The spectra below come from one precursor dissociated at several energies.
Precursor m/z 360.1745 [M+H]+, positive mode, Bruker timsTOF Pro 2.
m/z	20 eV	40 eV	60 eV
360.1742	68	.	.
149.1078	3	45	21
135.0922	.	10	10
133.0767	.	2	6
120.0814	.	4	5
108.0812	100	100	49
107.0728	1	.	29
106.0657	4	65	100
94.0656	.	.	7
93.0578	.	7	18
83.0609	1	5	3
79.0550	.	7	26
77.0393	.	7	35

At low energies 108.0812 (C7H10N+) dominates the spectrum; 106.0657 (C7H8N+) does so at high energies.
fragments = 149.1078 C9H13N2+; 108.0812 C7H10N+; 106.0657 C7H8N+; 93.0578 C6H7N+; 77.0393 C6H5+
formula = C19H25N3O2S
smiles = Cc1cncc(CN2CCN(S(=O)(=O)c3cc(C)ccc3C)CC2)c1
